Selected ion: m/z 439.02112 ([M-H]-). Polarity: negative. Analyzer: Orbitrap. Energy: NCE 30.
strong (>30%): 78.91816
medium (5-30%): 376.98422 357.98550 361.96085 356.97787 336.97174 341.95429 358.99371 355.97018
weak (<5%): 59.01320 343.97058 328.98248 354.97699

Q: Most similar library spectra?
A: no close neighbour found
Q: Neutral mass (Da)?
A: 440.0296
Q: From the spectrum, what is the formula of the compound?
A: C17H15BrF2N4O3
Q: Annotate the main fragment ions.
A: 376.98422 C15H8BrF2N4O-, 358.99371 C15H9BrFN4O-, 356.97787 C15H7BrFN4O-, 336.97174 C15H6BrN4O-
Q: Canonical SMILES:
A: Cn1cnc2c(F)c(Nc3ccc(Br)cc3F)c(C(=O)NOCCO)cc21
Q: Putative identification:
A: Binimetinib
